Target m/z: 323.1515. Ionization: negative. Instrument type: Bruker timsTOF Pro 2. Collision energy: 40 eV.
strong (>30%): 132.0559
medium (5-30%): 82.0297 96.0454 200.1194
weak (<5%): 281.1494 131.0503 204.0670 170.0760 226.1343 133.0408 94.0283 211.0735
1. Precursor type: [M-H]-
2. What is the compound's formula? C18H20N4O2
3. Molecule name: N-(1-cyclopentyl-1H-1,3-benzodiazol-2-yl)-2-(5-methyl-1,2-oxazol-3-yl)acetamide
4. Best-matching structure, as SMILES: Cc1cc(CC(=O)Nc2nc3ccccc3n2C2CCCC2)no1
